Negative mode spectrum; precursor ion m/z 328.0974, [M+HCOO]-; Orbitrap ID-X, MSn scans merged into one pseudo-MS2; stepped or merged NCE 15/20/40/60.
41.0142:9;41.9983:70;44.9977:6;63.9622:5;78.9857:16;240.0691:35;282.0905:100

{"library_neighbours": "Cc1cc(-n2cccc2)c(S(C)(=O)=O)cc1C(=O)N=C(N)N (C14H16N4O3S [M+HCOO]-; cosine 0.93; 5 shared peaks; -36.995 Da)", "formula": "C12H17N3O3S", "smiles": "CC(C)c1ccc(C(=O)N=C(N)N)cc1S(C)(=O)=O", "name": "N-carbamimidoyl-3-methylsulfonyl-4-propan-2-ylbenzamide"}
